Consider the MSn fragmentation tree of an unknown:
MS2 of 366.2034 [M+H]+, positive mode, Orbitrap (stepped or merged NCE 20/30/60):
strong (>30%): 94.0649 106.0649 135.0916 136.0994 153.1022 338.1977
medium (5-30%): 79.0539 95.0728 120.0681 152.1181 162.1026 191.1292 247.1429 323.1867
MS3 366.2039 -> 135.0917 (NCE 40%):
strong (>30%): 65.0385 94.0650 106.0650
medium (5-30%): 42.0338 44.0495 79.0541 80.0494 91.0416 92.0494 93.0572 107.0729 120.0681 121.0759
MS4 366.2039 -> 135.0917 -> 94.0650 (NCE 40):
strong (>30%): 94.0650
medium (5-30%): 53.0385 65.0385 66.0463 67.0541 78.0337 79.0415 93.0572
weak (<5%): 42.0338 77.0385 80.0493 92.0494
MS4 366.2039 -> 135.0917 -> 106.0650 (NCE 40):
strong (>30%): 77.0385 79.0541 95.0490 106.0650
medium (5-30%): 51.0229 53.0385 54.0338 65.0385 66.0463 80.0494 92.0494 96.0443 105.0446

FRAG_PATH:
C19H24N7O+ -(C11H13N5O)-> C8H11N2+ -(C2H3N)-> C6H8N+
C19H24N7O+ -(C11H13N5O)-> C8H11N2+ -(CH3N)-> C7H8N+
FORMULA: C19H23N7O
SMILES: Cc1nnnn1C(Cc1ccccc1)C(=O)NCc1cccc(N(C)C)n1
